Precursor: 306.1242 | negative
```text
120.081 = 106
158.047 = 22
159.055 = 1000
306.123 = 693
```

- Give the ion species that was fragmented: [M-H]-
- Neutral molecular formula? C18H17N3O2
- Best-matching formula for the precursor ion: C18H16N3O2-
- Major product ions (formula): 159.055 C9H7N2O-, 120.081 C8H10N-
- What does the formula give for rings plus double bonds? 12
- Canonical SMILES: Cc1ccc2c(=O)c(C(=O)Nc3ccc(C)c(C)c3)c[nH]c2n1
- Instrument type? Orbitrap ID-X
- Collision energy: merged NCE 20/45/60
